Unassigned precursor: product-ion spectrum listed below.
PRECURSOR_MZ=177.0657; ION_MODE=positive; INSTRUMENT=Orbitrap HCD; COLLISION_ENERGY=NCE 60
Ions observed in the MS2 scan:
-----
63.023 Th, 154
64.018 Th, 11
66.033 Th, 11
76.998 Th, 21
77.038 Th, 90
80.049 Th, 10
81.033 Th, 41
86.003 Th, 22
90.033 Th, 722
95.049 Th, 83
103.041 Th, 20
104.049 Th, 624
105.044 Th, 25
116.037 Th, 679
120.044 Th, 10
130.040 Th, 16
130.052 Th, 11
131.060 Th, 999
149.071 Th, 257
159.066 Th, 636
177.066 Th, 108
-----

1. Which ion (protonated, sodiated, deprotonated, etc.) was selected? [M+H]+
2. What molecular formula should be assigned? C9H8N2O2
3. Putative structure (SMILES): Cn1cnc2c(C(=O)O)cccc21
